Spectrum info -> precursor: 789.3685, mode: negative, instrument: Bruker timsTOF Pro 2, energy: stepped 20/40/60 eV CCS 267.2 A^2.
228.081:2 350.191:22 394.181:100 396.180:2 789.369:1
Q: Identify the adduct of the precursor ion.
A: [2M-H]-
Q: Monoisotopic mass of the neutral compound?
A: 395.1879
Q: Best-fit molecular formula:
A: C19H29N3O4S
Q: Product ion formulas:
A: 350.191 C18H28N3O2S-
Q: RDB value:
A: 7
Q: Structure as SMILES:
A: CCc1nc(S(=O)(=O)N2CC(C(=O)O)C(C3CCCC3)C2)cn1CC1CC1
